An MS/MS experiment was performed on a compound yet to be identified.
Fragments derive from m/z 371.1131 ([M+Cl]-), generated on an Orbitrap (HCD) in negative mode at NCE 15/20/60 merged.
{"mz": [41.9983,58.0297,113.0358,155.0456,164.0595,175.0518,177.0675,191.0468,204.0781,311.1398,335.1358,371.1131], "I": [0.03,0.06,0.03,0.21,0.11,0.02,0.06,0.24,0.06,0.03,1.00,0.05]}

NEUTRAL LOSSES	ClH (hydrogen chloride) to 335.1358
FORMULA	C15H20N4O5
SMILES	CNC(=O)c1ccc(OC)c(NC(=O)CNC(=O)CNC(C)=O)c1
